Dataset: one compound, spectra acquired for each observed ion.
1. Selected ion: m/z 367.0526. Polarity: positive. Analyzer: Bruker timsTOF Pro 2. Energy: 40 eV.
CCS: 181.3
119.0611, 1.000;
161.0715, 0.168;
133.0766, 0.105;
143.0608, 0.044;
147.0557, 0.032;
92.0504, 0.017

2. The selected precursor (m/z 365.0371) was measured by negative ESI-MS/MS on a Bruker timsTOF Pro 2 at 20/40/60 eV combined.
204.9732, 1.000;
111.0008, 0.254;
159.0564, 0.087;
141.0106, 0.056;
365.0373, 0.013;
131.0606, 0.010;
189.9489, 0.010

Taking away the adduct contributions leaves 366.0453 from 367.0526 as [M+H]+, 366.0444 from 365.0371 as [M-H]-.
What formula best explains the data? C16H15ClN2O4S. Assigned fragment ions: from the [M+H]+ precursor, 161.0715 C9H9N2O+; 147.0557 C8H7N2O+; 143.0608 C9H7N2+; 133.0766 C8H9N2+; 119.0611 C7H7N2+. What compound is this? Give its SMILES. COc1ccc(S(=O)(=O)N2c3ccccc3NC(=O)C2C)cc1Cl. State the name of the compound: 4-(3-chloro-4-methoxybenzenesulfonyl)-3-methyl-1,2,3,4-tetrahydroquinoxalin-2-one.
